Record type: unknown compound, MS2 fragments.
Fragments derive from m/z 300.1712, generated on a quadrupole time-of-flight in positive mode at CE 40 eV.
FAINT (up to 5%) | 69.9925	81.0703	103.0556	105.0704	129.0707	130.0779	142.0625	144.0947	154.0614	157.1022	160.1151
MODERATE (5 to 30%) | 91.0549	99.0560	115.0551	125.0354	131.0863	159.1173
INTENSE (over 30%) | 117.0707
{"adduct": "[M+H]+", "formula": "C17H21N3O2", "smiles": "CC1(C)C(c2ccccc2)CCN1C(=O)Nc1cc(C)on1"}
